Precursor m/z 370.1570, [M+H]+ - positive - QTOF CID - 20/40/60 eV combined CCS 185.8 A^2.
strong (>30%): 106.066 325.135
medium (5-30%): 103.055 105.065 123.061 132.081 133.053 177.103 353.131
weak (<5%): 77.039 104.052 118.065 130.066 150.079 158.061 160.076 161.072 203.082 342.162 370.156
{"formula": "C20H20FN3O3", "smiles": "c1cccc(CCN2C(=O)CC(Nc3ccc(CC(N)=O)cc3)C2=O)c1F"}
